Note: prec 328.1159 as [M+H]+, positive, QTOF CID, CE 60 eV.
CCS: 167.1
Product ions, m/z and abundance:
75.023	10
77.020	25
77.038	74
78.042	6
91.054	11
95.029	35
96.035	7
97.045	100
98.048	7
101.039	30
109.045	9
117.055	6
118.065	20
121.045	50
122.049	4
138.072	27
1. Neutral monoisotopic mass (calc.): 327.1082
2. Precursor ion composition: C16H17F3NO3+
3. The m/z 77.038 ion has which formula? C6H5+
4. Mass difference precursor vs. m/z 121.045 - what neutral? C8H11F2NO3
5. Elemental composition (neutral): C16H16F3NO3
6. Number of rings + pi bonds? 8
7. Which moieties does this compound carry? carboxylic acid; amide; benzene ring; aryl fluoride
8. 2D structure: O=C(NCC(C(=O)O)c1ccc(F)cc1)C1CC2(C1)CC2(F)F
